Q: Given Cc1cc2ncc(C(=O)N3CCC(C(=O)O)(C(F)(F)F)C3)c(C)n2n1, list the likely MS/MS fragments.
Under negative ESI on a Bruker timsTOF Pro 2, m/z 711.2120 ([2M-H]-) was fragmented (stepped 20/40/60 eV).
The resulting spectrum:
m/z 146.0725 (5) [C8H8N3-] m/z 223.0989 (2) [C13H11N4-] m/z 251.0939 (31) [C14H11N4O-] m/z 291.1064 (100) [C14H13F2N4O-] m/z 355.1024 (67) [C15H14F3N4O3-]
Collision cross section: 244.8
